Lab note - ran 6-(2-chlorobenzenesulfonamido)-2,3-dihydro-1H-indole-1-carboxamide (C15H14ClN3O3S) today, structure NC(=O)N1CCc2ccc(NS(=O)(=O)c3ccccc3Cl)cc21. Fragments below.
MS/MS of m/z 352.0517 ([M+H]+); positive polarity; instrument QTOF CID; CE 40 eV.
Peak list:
106.0652:36[C7H8N+] 110.9999:25[C6H4Cl+] 116.0498:12[C8H6N+] 131.0608:28[C8H7N2+] 132.0447:31[C8H6NO+] 132.0682:7[C8H8N2+] 133.0515:16 133.0766:100[C8H9N2+] 159.0560:55[C9H7N2O+] 160.0632:30 174.9619:9[C6H4ClO2S+]
Ion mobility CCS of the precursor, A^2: 176.9
